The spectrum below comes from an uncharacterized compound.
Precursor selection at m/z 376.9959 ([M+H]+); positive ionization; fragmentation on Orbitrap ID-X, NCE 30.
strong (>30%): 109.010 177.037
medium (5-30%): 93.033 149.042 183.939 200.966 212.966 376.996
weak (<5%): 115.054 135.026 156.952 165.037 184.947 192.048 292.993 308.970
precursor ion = C16H14BrN2O2S+
formula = C16H13BrN2O2S
rdbe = 11
smiles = O=C(NCC(c1ccsc1)c1ccco1)c1cncc(Br)c1
name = 5-bromo-N-[2-(furan-2-yl)-2-(thiophen-3-yl)ethyl]pyridine-3-carboxamide
